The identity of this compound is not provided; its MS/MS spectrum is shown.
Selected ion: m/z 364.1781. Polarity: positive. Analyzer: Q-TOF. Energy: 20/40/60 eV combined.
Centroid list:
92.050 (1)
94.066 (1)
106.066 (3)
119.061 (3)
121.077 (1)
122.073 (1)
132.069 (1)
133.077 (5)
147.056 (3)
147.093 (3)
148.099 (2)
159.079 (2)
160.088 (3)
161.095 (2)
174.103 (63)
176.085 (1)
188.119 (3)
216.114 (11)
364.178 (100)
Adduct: [M+H]+
Formula: C20H21N5O2
Smiles: c1c(C)nn2c(C)c(CCC(=O)N3CC(=O)Nc4ccccc43)c(C)nc12
